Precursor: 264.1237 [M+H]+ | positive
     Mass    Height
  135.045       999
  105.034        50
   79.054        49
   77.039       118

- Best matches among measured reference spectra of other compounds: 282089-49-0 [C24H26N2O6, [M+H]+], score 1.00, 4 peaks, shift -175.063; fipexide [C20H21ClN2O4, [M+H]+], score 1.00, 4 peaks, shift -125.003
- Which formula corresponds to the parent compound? C14H17NO4
- Composition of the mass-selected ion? C14H18NO4+
- Assign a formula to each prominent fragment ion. 135.045 C8H7O2+, 105.034 C7H5O+, 79.054 C6H7+, 77.039 C6H5+
- Peaks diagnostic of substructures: 135.045 = methylenedioxybenzyl or methoxybenzoyl, 77.039 = phenyl
- Ring/double-bond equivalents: 7
- Suggested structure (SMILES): CN(Cc1ccc2c(c1)OCO2)C(=O)C1CCCO1
- MS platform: Bruker timsTOF Pro 2
- Collision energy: 40 eV
- Collision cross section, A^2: 157.6
